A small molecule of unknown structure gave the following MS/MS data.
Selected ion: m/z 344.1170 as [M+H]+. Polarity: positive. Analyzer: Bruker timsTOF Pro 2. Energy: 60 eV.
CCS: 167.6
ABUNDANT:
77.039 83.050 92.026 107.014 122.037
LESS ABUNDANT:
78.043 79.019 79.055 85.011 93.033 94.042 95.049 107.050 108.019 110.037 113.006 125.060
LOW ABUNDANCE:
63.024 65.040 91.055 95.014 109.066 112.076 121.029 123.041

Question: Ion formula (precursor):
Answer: C15H22NO6S+
Question: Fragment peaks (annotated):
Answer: 122.037 C7H6O2+, 94.042 C6H6O+, 92.026 C6H4O+, 83.050 C5H7O+, 77.039 C6H5+
Question: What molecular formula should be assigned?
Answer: C15H21NO6S
Question: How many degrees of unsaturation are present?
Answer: 6
Question: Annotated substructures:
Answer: methoxy, sulfonamide, benzene ring, morpholine
Question: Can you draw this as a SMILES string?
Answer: COc1cccc(OC)c1S(=O)(=O)N1CCOCC12CCOC2
